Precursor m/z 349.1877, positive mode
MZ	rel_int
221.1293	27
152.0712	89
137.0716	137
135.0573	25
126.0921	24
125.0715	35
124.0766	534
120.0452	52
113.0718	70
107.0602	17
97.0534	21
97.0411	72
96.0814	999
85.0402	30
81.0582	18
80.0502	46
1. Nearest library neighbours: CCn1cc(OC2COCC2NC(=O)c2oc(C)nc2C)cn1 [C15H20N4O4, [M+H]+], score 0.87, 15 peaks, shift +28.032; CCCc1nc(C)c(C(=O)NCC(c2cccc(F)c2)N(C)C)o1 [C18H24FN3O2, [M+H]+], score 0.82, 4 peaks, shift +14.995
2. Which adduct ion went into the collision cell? [M+H]+
3. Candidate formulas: C14H25FN4O5 (-1.4 ppm), C17H24N4O4 (+1.9 ppm), C17H27ClF2N2O (+7.0 ppm), C22H24N2O2 (-9.6 ppm); 39 CHNOPSFCl formulas within 10 ppm
4. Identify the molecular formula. C17H24N4O4
5. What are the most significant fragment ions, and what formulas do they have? 152.0712 C8H10NO2+, 137.0716 C7H9N2O+, 124.0766 C7H10NO+, 120.0452 C7H6NO+, 113.0718 C5H9N2O+, 97.0411 C4H5N2O+, 96.0814 C6H10N+, 80.0502 C5H6N+
6. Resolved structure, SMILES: CCCc1nc(C)c(C(=O)NC2COCC2Oc2cnn(CC)c2)o1
7. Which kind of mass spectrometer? Bruker timsTOF Pro 2
8. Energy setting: 60 eV
9. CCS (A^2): 186.6
